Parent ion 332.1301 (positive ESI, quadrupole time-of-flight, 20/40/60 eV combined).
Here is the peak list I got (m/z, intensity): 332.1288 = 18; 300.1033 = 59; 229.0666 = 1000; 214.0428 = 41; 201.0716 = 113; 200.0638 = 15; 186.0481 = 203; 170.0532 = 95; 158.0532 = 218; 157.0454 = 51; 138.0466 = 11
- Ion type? [M+H]+
- Monoisotopic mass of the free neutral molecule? 331.1220
- Proposed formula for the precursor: C18H19FNO4+
- Fragmentation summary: 300.1033 C17H15FNO3+, 229.0666 C14H10FO2+, 214.0428 C13H7FO2+, 201.0716 C13H10FO+, 186.0481 C12H7FO+, 170.0532 C12H7F+, 158.0532 C11H7F+, 157.0454 C11H6F+
- Write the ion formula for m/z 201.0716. C13H10FO+
- Annotated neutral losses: CH4O (methanol) to 300.1033
- State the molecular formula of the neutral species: C18H18FNO4
- Sum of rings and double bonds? 10
- Does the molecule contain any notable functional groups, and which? ester, amide, methoxy, benzene ring, aryl fluoride
- Which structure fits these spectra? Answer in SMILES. COC(=O)CCNC(=O)c1ccc(-c2ccc(OC)cc2)cc1F
